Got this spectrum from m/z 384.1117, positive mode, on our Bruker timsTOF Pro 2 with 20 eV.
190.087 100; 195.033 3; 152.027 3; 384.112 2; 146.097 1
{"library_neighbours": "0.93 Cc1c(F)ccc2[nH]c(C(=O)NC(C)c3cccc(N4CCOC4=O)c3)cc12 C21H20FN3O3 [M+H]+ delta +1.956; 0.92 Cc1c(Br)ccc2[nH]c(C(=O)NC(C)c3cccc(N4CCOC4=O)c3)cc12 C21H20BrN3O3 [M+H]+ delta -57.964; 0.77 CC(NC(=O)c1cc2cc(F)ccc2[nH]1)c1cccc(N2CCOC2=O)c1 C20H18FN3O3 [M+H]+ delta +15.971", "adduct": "[M+H]+", "formula": "C20H18ClN3O3", "precursor_ion": "C20H19ClN3O3+", "fragments": "190.087 C11H12NO2+", "groups": "amide, carbamate, benzene ring, indole, aryl chloride", "smiles": "CC(NC(=O)c1cc2cc(Cl)ccc2[nH]1)c1cccc(N2CCOC2=O)c1"}
